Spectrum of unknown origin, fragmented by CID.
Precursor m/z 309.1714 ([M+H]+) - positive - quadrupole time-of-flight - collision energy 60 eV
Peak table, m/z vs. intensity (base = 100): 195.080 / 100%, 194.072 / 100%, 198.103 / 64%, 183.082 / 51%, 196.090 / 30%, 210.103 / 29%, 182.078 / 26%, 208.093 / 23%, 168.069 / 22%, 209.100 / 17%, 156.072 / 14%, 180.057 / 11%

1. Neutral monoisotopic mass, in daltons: 308.1637
2. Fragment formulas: 210.103 C13H12N3+; 198.103 C12H12N3+; 196.090 C12H10N3+; 194.072 C12H8N3+; 168.069 C11H8N2+
3. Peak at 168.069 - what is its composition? C11H8N2+
4. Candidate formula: C18H20N4O
5. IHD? 11
6. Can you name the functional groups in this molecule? amide, aniline nitrogen, nitrile, benzene ring, pyridine, pyrrolidine
7. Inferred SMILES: c1(C)cc(C)c2ncc(C#N)c(N3CCC(CC(N)=O)C3)c2c1
